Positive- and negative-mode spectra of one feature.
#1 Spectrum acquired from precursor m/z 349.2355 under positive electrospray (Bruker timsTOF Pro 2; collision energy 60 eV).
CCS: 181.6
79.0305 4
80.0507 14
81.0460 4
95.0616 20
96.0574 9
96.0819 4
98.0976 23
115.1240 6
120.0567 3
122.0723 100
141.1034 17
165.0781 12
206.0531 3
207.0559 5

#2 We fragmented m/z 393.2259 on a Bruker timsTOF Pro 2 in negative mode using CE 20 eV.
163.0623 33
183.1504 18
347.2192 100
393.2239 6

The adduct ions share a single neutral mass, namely 348.2282 from 349.2355 as [M+H]+, 348.2277 from 393.2259 as [M+HCOO]-.
{"formula": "C17H28N6O2", "fragments": "from the [M+H]+ precursor, 141.1034 C7H13N2O+, 122.0723 C6H8N3+, 98.0976 C6H12N+, 95.0616 C5H7N2+, 80.0507 C5H6N+", "smiles": "C1(CNC(=O)C(C)C)CCCN(C(=O)NCCNc2ncccn2)C1", "name": "3-[(2-methylpropanamido)methyl]-N-{2-[(pyrimidin-2-yl)amino]ethyl}piperidine-1-carboxamide"}
